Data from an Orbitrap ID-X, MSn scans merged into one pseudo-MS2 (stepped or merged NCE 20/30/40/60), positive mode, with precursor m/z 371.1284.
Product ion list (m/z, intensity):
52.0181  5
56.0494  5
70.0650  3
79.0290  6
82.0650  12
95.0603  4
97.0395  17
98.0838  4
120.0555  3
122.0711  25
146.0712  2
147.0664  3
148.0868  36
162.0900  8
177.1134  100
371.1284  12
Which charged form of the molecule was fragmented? [M+H]+. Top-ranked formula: C17H18N6O2S. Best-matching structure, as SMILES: O=C(CN1CCN(c2cnccn2)CC1)Nc1nc(-c2ccco2)cs1.
